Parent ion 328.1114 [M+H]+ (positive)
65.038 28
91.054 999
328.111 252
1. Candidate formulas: C17H17N3O2S (-0.1 ppm), C9H19ClFN7OS (-1.0 ppm), C12H20F2NO5P (-1.8 ppm); 27 CHNOPSFCl formulas within 5 ppm
2. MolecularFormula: C17H17N3O2S
3. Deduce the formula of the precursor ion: C17H18N3O2S+
4. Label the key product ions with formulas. 91.054 C7H7+
5. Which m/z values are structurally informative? 91.054 = benzyl/tropylium
6. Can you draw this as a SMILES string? COc1ccc(-c2n[nH]c(=S)n2Cc2ccccc2)cc1OC
7. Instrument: Orbitrap ID-X
8. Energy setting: stepped or merged NCE 20/30/60
